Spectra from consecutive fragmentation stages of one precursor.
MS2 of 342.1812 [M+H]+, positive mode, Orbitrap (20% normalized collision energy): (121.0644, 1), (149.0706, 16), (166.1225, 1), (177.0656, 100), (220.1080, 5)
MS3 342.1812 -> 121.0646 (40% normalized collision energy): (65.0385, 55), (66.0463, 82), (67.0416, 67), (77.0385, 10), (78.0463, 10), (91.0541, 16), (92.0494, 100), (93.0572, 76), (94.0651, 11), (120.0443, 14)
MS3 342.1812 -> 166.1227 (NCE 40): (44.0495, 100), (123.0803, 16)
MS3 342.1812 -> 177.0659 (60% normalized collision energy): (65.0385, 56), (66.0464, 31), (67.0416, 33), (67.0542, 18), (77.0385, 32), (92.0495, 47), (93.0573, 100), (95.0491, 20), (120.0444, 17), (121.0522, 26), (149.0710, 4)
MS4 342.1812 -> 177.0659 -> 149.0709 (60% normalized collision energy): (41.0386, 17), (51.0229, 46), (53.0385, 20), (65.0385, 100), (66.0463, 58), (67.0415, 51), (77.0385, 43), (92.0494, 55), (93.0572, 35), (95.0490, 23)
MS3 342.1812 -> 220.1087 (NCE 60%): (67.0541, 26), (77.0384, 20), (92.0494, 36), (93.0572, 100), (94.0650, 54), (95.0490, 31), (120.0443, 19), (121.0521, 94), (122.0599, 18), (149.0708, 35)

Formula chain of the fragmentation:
C19H24N3O3+ -(C11H15N3O2)-> C8H9O+
C19H24N3O3+ -(C9H8N2O2)-> C10H16NO+
C19H24N3O3+ -(C10H15NO)-> C9H9N2O2+ -(CO)-> C8H9N2O+
C19H24N3O3+ -(C8H10O)-> C11H14N3O2+
{"formula": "C19H23N3O3", "smiles": "Cc1cc(C)cc(OCCNC(=O)Cn2nc(C3CC3)ccc2=O)c1"}
